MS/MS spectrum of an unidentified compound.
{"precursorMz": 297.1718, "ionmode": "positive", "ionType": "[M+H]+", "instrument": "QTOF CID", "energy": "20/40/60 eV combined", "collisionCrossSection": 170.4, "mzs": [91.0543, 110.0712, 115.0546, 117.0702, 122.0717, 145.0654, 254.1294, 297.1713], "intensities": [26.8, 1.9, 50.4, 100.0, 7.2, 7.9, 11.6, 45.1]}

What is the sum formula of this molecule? C17H20N4O. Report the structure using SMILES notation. N(C)(Cc1nnc2n1CCC2)C(=O)C1(c2ccccc2)CC1.
